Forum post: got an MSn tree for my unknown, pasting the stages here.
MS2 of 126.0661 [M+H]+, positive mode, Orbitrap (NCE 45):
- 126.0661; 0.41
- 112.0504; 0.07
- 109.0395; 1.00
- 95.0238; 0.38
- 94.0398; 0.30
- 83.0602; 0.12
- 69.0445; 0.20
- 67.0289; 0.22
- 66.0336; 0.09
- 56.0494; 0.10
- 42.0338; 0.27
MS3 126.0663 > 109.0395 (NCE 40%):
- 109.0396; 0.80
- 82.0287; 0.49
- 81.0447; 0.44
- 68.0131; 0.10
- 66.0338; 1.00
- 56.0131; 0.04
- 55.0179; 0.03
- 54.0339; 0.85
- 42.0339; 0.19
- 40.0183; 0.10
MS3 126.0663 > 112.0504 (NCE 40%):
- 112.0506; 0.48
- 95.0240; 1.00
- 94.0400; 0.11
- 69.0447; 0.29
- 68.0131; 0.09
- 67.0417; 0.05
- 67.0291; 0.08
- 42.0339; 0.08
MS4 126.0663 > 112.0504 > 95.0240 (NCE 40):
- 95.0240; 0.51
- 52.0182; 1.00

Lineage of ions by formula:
C5H8N3O+ -(H3N)-> C5H5N2O+
C5H8N3O+ -(CH2)-> C4H6N3O+ -(H3N)-> C4H3N2O+
Question: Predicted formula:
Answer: C5H7N3O
Question: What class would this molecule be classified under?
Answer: Diazines / Pyrimidines and pyrimidine derivatives
Question: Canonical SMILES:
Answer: COc1nccc(N)n1
Question: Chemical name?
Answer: 2-methoxypyrimidin-4-amine
